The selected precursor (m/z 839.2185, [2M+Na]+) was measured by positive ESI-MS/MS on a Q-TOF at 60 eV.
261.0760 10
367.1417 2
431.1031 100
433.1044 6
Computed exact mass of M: 408.1144. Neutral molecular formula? C22H20N2O4S. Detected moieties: amide; aniline nitrogen; sulfonamide; benzene ring. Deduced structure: CN(c1ccccc1)S(=O)(=O)c1cccc(NC(=O)c2ccc3c(c2)CCO3)c1.
